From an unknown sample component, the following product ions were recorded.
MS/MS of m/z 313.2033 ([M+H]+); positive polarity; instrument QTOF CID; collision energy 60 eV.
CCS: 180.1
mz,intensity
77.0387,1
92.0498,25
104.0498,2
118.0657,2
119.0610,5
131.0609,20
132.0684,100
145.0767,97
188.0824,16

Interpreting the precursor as [M+H]+ gives M = 313.2033 - 1.0073, i.e. 312.1960 Da.
Exam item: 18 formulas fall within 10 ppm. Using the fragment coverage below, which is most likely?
C18H24N4O +3.2 ppm, 100%
C8H22F2N10O +4.5 ppm, 79%
C11H21FN10 +8.2 ppm, 94%
Consensus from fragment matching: C18H24N4O (+3.2 ppm error, RDBE 9).
Fragment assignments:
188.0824 C10H10N3O+, loss of C8H15N
145.0767 C9H9N2+, loss of C9H16N2O
132.0684 C8H8N2+, loss of C10H17N2O
131.0609 C8H7N2+, loss of C10H18N2O
92.0498 C6H6N+, loss of C12H19N3O
Verdict: O=C(NCCc1nc2ccccc2[nH]1)N(CC1CC1)CC1CC1 (formula C18H24N4O).
